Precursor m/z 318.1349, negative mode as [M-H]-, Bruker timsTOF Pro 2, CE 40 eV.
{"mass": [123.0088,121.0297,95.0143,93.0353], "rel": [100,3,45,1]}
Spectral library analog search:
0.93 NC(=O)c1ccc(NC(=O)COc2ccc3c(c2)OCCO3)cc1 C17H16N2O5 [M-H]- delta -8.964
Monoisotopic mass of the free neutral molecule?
319.1420
Candidate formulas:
C9H23ClFN5O4 (-0.3 ppm), C17H21NO5 (+0.6 ppm), C18H17N5O (-3.6 ppm), C12H22ClF4N3 (-5.2 ppm); 36 CHNOPSFCl formulas within 10 ppm
Which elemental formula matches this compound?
C17H21NO5
Equivalents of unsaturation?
8
Propose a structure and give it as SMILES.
O=C(C1COc2ccc(O)cc2O1)N1CC(C2CCOCC2)C1
